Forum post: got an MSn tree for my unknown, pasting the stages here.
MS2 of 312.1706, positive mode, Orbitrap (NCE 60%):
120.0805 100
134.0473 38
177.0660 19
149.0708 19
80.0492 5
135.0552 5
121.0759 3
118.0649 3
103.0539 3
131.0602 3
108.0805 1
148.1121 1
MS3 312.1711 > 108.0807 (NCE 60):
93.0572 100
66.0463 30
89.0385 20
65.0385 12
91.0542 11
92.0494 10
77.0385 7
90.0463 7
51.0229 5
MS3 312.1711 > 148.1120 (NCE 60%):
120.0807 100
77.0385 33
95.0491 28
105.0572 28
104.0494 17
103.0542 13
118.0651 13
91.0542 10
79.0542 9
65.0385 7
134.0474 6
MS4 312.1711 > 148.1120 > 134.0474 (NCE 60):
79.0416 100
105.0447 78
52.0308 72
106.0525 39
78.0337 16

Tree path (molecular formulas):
C18H22N3O2+ -(C11H12N2O2)-> C7H10N+
C18H22N3O2+ -(C8H8N2O2)-> C10H14N+
ADDUCT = [M+H]+
FORMULA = C18H21N3O2
SMILES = CN(CCCNc1cccc2c1NC(=O)CO2)c1ccccc1
